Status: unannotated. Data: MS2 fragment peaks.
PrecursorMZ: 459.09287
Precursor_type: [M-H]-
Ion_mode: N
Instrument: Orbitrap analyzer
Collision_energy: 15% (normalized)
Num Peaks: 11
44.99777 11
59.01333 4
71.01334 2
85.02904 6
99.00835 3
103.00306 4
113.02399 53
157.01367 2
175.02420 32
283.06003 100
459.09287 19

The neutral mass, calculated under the [M-H]- assumption, is 459.09287 + 1.0073 = 460.1001 Da.
For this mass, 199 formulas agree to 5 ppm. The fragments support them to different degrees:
C18H24F4O5S2 0.0 ppm, 100%
C20H22F2O8S -0.4 ppm, 100%
C16H13FN10O6 -0.5 ppm, 100%
C22H20O11 -0.9 ppm, 100%
Equal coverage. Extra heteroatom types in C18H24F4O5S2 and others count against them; C22H20O11 stands (-0.9 ppm, RDBE 13).
Fragments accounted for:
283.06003 C16H11O5-, loss of an anhydro-hexuronic acid (C6H8O6)
175.02420 C6H7O6-, loss of C16H12O5; glucuronate minus water
113.02399 C5H5O3-, loss of C17H14O8; hexuronic-acid or hexose ring fragment
103.00306 C3H3O4-, loss of C19H16O7
99.00835 C4H3O3-, loss of C18H16O8
85.02904 C4H5O2-, loss of C18H14O9
59.01333 C2H3O2-, loss of C20H16O9; acetate or sugar cross-ring ion
44.99777 CHO2-, loss of C21H18O9
Assigned: oroxylin A glucuronide / C22H20O11 / COc1c(OC2OC(C(=O)O)C(O)C(O)C2O)cc2oc(-c3ccccc3)cc(=O)c2c1O
